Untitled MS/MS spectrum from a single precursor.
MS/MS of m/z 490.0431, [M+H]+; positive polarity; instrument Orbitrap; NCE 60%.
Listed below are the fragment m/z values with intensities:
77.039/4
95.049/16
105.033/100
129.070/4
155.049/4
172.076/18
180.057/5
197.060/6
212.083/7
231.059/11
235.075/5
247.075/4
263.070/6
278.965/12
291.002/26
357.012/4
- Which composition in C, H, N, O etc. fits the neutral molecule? C21H20BrN3O4S
- In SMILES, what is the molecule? COc1cc(C2NC(=S)NC(c3ccccc3)=C2C(C)=O)cc(Br)c1OCC(N)=O
- Title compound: 2-[4-(5-acetyl-6-phenyl-2-thioxo-1,2,3,4-tetrahydro-4-pyrimidinyl)-2-bromo-6-methoxyphenoxy]acetamide
